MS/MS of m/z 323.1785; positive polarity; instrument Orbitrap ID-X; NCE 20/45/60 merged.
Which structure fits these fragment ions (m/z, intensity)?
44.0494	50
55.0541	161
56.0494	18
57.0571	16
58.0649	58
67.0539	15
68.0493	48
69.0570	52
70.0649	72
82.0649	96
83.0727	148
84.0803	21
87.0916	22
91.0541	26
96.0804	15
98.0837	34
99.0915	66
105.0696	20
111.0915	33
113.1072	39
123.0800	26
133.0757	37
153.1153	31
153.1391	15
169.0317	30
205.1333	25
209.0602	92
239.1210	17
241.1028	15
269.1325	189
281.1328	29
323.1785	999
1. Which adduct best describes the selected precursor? [M+H]+
2. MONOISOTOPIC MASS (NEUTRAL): 322.1715
3. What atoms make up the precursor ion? C17H27N2O2S+
4. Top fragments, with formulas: 269.1325 C13H21N2O2S+; 83.0727 C5H9N+; 55.0541 C4H7+
5. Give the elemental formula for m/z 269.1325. C13H21N2O2S+
6. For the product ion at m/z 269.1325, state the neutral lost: C4H6
7. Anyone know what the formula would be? C17H26N2O2S
8. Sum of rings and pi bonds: 6
9. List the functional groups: tertiary amine; sulfonamide; benzene ring
10. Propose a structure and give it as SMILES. Cc1ccc(S(=O)(=O)N2CCCN(C3CCC3)CC2)cc1C
